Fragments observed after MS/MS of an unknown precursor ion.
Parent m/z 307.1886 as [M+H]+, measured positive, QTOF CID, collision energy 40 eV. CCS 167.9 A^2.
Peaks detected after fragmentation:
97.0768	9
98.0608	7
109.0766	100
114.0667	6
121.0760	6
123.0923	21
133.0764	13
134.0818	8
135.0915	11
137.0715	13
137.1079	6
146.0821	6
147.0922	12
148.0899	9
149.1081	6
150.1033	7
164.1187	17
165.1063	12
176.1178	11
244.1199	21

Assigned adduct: [M+H]+. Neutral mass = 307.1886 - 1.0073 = 306.1813 Da.
A 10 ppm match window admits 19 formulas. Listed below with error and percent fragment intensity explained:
C12H27N4O3P -2.5 ppm, 65%
C14H22N6O2 +2.9 ppm, 84%
C9H23ClN10 +5.7 ppm, 60%
C9H20F2N10 -8.9 ppm, 69%
m/z 98.0608: C5H8NO+ (C14H22N6O2); unassigned (C9H20F2N10).
C14H22N6O2 accounts for the largest share of fragment intensity and is selected (+2.9 ppm, RDBE 7).
Explained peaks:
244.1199 C12H14N5O+, loss of C2H9NO
164.1187 C9H14N3+, loss of C5H9N3O2
133.0764 C8H9N2+, loss of C6H14N4O2
123.0923 C7H11N2+, loss of C7H12N4O2
109.0766 C6H9N2+, loss of C8H14N4O2
Final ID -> Cc1nn(C)cc1C1OCCC1NCc1nc(N(C)C)no1 | C14H22N6O2
